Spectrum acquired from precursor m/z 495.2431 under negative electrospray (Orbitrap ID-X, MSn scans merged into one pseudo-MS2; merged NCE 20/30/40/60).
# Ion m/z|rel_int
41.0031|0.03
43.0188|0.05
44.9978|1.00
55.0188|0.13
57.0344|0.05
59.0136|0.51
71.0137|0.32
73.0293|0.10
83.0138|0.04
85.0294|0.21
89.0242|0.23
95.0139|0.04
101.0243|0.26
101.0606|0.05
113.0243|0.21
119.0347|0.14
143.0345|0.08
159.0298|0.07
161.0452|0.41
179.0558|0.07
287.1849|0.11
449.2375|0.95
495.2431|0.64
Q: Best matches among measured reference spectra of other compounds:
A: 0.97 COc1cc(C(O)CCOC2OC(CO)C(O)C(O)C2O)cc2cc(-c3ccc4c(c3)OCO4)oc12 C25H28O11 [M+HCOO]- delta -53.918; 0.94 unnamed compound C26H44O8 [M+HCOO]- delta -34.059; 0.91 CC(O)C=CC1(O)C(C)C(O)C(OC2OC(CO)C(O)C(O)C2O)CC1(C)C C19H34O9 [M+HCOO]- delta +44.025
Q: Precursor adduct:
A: [M+HCOO]-
Q: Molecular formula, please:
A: C21H38O10
Q: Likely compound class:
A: Prenol lipids / Terpene glycosides
Q: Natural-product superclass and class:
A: Terpenoids > Sesquiterpenoids
Q: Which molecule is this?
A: Atractyloside B
Q: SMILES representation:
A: C1(O)C(O)C(CO)OC(OC(C)(C)C2CCC(O)(CO)C3CC(O)C(C)(O)C3C2)C1O
